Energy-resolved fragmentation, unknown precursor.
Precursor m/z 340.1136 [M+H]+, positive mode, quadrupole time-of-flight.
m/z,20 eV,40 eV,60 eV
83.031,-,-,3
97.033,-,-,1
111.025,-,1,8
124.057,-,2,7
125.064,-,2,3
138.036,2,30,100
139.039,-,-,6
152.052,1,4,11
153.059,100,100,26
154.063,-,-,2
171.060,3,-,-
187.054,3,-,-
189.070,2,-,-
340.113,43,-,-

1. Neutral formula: C15H18FN3O3S
2. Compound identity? 6-fluoro-4-{[1-(2-methylpropyl)-1H-imidazol-4-yl]sulfonyl}-3,4-dihydro-2H-1,4-benzoxazine
3. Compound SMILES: CC(C)Cn1cnc(S(=O)(=O)N2CCOc3ccc(F)cc32)c1
